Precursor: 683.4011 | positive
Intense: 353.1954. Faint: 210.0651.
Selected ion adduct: [2M+Na]+. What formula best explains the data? C18H26N4O2. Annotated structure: c1ccc(C)n2cc(CNC(=O)N3CCOCC3CC(C)C)nc12. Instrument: Bruker timsTOF Pro 2. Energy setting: 40 eV. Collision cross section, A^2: 262.5.
